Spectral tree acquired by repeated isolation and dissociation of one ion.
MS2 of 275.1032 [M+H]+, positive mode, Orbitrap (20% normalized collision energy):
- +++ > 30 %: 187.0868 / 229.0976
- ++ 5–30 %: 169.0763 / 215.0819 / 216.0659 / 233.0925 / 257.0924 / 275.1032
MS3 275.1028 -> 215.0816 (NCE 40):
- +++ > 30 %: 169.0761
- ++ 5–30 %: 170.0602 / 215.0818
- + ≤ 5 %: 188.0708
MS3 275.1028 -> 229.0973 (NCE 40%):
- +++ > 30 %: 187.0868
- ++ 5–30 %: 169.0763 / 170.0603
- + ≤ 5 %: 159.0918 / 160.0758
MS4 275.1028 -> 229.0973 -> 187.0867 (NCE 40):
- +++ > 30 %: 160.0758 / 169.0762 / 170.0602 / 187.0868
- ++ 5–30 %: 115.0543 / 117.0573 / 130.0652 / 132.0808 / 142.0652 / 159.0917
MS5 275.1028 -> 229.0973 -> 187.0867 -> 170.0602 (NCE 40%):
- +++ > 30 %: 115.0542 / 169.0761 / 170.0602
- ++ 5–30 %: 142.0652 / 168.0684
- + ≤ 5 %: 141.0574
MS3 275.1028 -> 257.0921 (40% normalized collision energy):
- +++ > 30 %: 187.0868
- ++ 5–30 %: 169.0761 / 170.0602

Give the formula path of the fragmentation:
C14H15N2O4+ -(C2H4O2)-> C12H11N2O2+
C14H15N2O4+ -(CH2O2)-> C13H13N2O2+ -(C2H2O)-> C11H11N2O+ -(H3N)-> C11H8NO+
C14H15N2O4+ -(H2O)-> C14H13N2O3+
{"formula": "C14H14N2O4", "smiles": "CC(=O)NC(Cc1c[nH]c2ccccc(=O)c12)C(=O)O"}
